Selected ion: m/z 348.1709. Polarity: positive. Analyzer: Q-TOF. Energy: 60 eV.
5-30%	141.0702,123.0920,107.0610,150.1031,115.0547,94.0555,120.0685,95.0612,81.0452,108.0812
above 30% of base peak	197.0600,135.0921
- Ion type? [M+H]+
- Formula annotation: C21H21N3O2
- Functional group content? amide; benzene ring; imidazole
- SMILES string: O=C(NCc1cnc2n1CCCC2)c1ccccc1Oc1ccccc1
- Identity: N-({5H,6H,7H,8H-imidazo[1,2-a]pyridin-3-yl}methyl)-2-phenoxybenzamide
